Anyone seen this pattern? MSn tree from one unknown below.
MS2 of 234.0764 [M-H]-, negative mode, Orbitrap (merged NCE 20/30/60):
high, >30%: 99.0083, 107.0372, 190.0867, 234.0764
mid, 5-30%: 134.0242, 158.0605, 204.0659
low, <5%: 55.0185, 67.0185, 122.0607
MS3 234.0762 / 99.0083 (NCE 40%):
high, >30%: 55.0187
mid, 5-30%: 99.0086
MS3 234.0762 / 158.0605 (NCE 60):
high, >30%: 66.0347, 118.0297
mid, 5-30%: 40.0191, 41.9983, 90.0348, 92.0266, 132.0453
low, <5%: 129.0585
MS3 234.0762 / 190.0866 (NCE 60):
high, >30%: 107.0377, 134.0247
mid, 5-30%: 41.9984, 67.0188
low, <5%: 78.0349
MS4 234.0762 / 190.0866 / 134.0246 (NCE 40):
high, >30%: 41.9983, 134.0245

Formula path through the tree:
C12H12NO4-, minus C8H9NO gives C4H3O3-
C12H12NO4-, minus C2H4O3 gives C10H8NO-
C12H12NO4-, minus CO2 gives C11H12NO2-, minus C4H8 gives C7H4NO2-
Which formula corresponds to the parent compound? C12H13NO4. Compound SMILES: COc1ccccc1N1CC(C(=O)O)CC1=O.
